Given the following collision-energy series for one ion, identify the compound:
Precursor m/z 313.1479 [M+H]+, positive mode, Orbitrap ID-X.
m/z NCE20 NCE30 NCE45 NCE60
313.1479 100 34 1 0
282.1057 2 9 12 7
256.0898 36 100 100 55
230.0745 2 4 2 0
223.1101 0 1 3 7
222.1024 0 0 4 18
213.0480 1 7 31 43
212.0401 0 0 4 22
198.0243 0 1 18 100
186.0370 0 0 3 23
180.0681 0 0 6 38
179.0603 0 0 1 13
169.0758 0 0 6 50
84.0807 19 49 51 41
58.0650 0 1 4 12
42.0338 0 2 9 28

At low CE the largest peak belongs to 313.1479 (C17H21N4S+); by high CE, 198.0243 (C11H6N2S+) is largest.
Write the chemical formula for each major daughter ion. 282.1057 C16H16N3S+, 256.0898 C14H14N3S+, 213.0480 C12H9N2S+, 212.0401 C12H8N2S+, 198.0243 C11H6N2S+, 186.0370 C11H8NS+, 169.0758 C11H9N2+, 84.0807 C5H10N+
What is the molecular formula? C17H20N4S
Structure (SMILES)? Cc1cc2c(s1)Nc1ccccc1N=C2N1CCN(C)CC1
State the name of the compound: olanzapine
